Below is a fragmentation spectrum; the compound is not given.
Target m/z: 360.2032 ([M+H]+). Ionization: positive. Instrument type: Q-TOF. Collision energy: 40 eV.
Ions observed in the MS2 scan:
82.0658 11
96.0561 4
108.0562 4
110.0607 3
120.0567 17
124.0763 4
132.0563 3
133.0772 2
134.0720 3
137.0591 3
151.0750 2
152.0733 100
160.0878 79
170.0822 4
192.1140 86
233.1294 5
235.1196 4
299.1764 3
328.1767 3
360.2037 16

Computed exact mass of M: 359.1957
Which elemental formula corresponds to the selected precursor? C18H26N5O3+
Fragment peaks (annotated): 233.1294 C13H17N2O2+; 192.1140 C10H14N3O+; 160.0878 C9H10N3+; 152.0733 C8H10NO2+; 124.0763 C7H10NO+; 120.0567 C6H6N3+; 96.0561 C4H6N3+; 82.0658 C5H8N+
Formula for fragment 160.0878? C9H10N3+
Precursor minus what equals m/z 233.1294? C5H9N3O
Formula: C18H25N5O3
Double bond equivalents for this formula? 9
Which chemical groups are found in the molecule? amide, methoxy, aniline nitrogen, pyrrolidine, pyrimidine
Can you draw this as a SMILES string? COC1CC(CNC(=O)c2nc(C(C)C)oc2C)N(c2ccncn2)C1
